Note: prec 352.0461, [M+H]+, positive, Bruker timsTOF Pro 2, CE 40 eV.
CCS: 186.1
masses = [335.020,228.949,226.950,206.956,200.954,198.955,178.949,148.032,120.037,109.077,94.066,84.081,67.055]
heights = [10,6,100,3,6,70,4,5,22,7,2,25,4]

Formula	C15H15BrFN3O
Smiles	NC1(c2noc(C=Cc3cc(Br)ccc3F)n2)CCCC1
Name	1-{5-[2-(5-bromo-2-fluorophenyl)ethenyl]-1,2,4-oxadiazol-3-yl}cyclopentan-1-amine
